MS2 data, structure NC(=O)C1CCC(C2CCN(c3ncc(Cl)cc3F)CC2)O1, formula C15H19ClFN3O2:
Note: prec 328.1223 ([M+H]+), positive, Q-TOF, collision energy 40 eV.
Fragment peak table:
283.1018 = 57, 265.0913 = 21, 185.0285 = 31, 173.0282 = 81
159.0125 = 999
CCS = 166.8
